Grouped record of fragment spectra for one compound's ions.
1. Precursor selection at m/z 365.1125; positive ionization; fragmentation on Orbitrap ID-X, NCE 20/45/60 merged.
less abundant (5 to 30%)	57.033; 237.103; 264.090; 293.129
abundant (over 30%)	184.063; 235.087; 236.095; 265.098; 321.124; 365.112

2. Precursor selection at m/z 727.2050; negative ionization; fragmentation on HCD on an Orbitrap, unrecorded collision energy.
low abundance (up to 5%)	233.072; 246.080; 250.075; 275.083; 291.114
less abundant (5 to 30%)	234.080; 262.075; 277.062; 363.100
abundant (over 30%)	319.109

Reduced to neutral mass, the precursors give 364.1052 from 365.1125 as [M+H]+; 364.1061 from 727.2050 as [2M-H]-.
- Predicted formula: C20H16N2O5
- Annotated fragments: from the [M+H]+ precursor, 321.124 C19H17N2O3+, 265.098 C16H13N2O2+, 237.103 C15H13N2O+, 236.095 C15H12N2O+, 235.087 C15H11N2O+
- Resolved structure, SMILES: CCC1(O)C(=O)OCc2c1cc1n(c2=O)Cc2cc3c(O)cccc3nc2-1
